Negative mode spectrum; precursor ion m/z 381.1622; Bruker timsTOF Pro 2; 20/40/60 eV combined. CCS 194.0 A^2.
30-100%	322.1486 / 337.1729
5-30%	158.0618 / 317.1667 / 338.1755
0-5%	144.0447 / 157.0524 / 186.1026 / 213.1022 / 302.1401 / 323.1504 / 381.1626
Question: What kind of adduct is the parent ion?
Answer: [M-H]-
Question: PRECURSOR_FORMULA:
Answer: C22H22FN2O3-
Question: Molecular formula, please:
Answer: C22H23FN2O3
Question: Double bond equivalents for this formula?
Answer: 12
Question: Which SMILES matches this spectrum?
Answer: N1(C(C(=O)O)c2ccc(F)cc2)CCC(c2c[nH]c3ccc(OC)cc23)CC1
